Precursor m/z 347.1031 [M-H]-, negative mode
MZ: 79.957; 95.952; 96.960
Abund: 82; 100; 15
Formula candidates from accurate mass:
C12H20N4O6S (+0.1 ppm), C21H17FN2S (+2.1 ppm), C9H18F2N4O8 (+3.2 ppm), C14H21ClN2O6 (+4.5 ppm), C9H17F4N6O2P (+4.9 ppm); 49 CHNOPSFCl formulas within 5 ppm
Proposed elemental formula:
C12H20N4O6S
Loss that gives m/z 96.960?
C12H18N4O2
What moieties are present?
amide; secondary amine; urea; piperidine
Inferred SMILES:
O=C(NC1CCNCC1)C1CCC2CN1C(=O)N2OS(=O)(=O)O
Which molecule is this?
Relebactam
Instrument:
Orbitrap ID-X
Collision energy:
60% (normalized)
